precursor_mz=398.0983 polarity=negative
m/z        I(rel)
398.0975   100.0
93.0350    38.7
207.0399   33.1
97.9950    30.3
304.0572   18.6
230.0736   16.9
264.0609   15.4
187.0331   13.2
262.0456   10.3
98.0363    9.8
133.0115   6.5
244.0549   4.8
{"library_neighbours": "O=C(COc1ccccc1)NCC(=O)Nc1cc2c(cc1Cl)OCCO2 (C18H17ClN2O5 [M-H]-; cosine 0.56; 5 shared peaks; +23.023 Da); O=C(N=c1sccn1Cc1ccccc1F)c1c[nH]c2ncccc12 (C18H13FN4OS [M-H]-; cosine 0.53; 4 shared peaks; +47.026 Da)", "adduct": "[M-H]-", "formula": "C20H18FN3O3S", "smiles": "O=C(COc1ccccc1)NCC(=O)Nc1ncc(Cc2ccccc2F)s1", "instrument": "Bruker timsTOF Pro 2", "collision_energy": "stepped 20/40/60 eV", "ccs": "199.9"}
